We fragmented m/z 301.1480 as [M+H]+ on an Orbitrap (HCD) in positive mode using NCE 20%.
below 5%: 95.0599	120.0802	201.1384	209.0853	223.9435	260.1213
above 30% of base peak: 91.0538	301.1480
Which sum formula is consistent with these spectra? C16H20N4S. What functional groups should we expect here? tertiary amine, aniline nitrogen, benzene ring, pyrrolidine. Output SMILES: Cc1nsc(N2CC3CN(Cc4ccccc4)CC3C2)n1.
